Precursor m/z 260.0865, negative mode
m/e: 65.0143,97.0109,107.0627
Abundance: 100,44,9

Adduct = [M-H]-
Candidate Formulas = C13H15N3OS (+0.7 ppm), C8H10F3N7 (-4.6 ppm), C10H13F6N (-5.5 ppm), C12H20ClNOS (-6.3 ppm), C7H17F2N3O3S (-8.0 ppm); 23 CHNOPSFCl formulas within 10 ppm
Formula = C13H15N3OS
Smiles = Cc1ccc(CNC(=O)c2cc(C3CC3)[nH]n2)s1
Instrument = Bruker timsTOF Pro 2
Collision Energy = 60 eV
Ccs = 170.3
